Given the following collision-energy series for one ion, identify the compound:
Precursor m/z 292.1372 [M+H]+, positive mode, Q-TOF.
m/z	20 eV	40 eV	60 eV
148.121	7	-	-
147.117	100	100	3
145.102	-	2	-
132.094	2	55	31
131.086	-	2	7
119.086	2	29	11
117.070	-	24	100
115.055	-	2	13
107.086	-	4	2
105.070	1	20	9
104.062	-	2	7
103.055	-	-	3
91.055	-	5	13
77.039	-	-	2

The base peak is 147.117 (C11H15+) when the collision energy is low and 117.070 (C9H9+) when it is high.
fragments: 147.117 C11H15+, 132.094 C10H12+, 119.086 C9H11+, 117.070 C9H9+, 115.055 C9H7+, 91.055 C7H7+
formula: C16H21NO2S
smiles: Cc1cc(CS(=O)Cc2ccc(C(C)(C)C)cc2)no1
